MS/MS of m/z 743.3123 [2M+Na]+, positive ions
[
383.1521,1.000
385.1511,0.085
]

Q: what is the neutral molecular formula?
C18H24N4O2S
Calc. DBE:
9
Instrument:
Bruker timsTOF Pro 2
Which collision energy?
20/40/60 eV combined
Collision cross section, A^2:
290.0
